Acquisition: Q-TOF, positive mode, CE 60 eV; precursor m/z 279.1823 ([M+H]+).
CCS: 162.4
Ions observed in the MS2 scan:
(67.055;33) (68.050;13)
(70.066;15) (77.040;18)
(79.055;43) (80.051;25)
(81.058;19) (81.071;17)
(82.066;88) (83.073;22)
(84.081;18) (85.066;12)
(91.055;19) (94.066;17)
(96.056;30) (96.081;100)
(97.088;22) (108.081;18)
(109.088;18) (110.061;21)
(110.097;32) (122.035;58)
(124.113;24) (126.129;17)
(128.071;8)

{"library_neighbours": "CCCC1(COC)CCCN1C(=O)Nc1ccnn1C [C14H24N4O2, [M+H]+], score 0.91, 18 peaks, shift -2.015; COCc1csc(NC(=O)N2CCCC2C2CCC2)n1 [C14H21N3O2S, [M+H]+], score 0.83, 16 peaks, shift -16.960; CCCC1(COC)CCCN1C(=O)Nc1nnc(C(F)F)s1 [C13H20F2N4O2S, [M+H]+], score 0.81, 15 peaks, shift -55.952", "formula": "C14H22N4O2", "fragments": "122.035 C5H4N3O+, 96.081 C6H10N+, 82.066 C5H8N+", "smiles": "CCCC1(COC)CCCN1C(=O)Nc1cccnn1"}
